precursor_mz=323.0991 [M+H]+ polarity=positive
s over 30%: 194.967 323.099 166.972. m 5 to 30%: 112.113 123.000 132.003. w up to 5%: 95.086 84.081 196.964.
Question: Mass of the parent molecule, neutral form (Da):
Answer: 322.0907
Question: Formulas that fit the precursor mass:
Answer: C16H19ClN2OS (+3.6 ppm), C9H18F3N2O5P (+4.0 ppm), C12H17F2N2O4P (+7.5 ppm), C12H15N6O3P (-7.8 ppm), C14H18F3O3P (-8.5 ppm); 73 CHNOPSFCl formulas within 10 ppm
Question: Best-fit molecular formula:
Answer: C16H19ClN2OS
Question: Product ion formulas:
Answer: 194.967 C9H4ClOS+; 166.972 C8H4ClS+; 132.003 C8H4S+; 112.113 C7H14N+
Question: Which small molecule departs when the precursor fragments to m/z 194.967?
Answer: C7H16N2
Question: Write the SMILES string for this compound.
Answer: O=C(NCCC1CCCNC1)c1sc2ccccc2c1Cl
Question: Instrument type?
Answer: Bruker timsTOF Pro 2
Question: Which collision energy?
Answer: stepped 20/40/60 eV
Question: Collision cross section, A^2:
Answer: 178.9
